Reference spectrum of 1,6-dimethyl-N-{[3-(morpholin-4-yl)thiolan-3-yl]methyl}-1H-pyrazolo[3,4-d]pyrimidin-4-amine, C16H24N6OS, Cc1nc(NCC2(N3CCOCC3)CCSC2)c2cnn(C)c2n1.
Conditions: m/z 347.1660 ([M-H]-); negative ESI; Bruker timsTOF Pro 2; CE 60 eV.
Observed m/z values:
94.043(4),
106.029(6),
106.041(3),
118.041(8) = C6H4N3-,
121.052(29),
133.054(3),
147.058(6),
162.078(100) = C7H8N5-
CCS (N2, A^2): 186.8
